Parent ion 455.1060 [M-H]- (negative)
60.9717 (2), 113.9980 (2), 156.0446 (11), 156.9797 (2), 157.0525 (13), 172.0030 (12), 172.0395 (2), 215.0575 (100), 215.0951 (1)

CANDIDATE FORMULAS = C21H21ClN6O2S (-0.5 ppm), C16H24ClF2N4O5P (-1.8 ppm), C13H24F4N4O5S2 (+1.9 ppm); 181 CHNOPSFCl formulas within 5 ppm
FORMULA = C21H21ClN6O2S
SMILES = CCCCc1nc(Cl)c(C(=O)OC)n1Cc1ccc(-c2ccccc2-c2nn[nH]n2)s1
INSTRUMENT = Orbitrap ID-X
COLLISION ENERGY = NCE 60%
